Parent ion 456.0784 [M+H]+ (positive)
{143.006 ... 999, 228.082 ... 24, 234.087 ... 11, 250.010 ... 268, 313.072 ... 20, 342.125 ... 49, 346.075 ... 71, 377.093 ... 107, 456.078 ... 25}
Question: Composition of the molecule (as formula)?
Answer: C19H19ClFN3O5S
Question: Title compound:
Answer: N-(2-chloro-6-fluorobenzyl)-N-{[3-(2,5-dimethoxyphenyl)-1,2,4-oxadiazol-5-yl]methyl}methanesulfonamide
Question: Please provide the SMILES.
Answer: COc1ccc(OC)c(-c2noc(CN(Cc3c(F)cccc3Cl)S(C)(=O)=O)n2)c1
Question: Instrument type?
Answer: Orbitrap ID-X
Question: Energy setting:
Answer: merged NCE 15/20/60
